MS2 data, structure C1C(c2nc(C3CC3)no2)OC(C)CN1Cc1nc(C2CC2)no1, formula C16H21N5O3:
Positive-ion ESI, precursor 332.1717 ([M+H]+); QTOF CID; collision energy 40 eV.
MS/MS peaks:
pico 84.0815 intens. 6 = C5H10N+; pico 95.0612 intens. 33 = C5H7N2+; pico 109.0407 intens. 2 = C5H5N2O+; pico 112.0766 intens. 63 = C6H10NO+;
pico 137.0716 intens. 8 = C7H9N2O+; pico 164.1190 intens. 3 = C9H14N3+; pico 222.1247 intens. 100 = C11H16N3O2+
Ion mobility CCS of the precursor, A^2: 176.4
